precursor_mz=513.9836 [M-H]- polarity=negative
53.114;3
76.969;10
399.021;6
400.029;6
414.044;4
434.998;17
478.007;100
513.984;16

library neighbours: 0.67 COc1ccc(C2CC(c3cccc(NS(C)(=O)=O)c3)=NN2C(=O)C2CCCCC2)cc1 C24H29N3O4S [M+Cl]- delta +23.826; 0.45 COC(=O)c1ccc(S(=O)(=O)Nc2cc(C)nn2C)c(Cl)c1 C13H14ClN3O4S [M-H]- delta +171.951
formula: C20H13Cl2F2N3O5S
smiles: O=C(Nc1c(Cl)cncc1Cl)c1ccc(OC(F)F)c2oc3ccc(NS(C)(=O)=O)cc3c12
name: Oglemilast
instrument: Orbitrap ID-X
collision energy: NCE 30
